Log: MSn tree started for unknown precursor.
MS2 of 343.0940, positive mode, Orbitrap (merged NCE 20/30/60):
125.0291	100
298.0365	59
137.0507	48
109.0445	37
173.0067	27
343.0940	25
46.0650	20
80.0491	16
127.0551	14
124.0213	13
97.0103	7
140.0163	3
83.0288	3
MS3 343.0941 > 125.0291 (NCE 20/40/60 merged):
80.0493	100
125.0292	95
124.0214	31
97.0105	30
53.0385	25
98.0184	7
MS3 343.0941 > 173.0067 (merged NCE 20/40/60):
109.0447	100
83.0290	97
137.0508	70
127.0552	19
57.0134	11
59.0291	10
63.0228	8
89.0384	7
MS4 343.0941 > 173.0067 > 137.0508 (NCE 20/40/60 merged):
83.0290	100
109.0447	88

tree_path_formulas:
C15H20FN2O2S2+ -(C9H13FNO2S)-> C6H7NS+
C15H20FN2O2S2+ -(C8H14N2S)-> C7H6FO2S+
Note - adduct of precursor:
[M+H]+
Which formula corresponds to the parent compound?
C15H19FN2O2S2
Give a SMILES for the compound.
Cc1cc(S(=O)(=O)NCC(c2ccsc2)N(C)C)ccc1F
